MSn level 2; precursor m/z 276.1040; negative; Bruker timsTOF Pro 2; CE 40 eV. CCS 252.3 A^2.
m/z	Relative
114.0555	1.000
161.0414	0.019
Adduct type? [M-H]-. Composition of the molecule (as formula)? C15H16FNO3. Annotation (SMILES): O=C(O)C1CCCN1C(=O)CC=Cc1ccc(F)cc1.
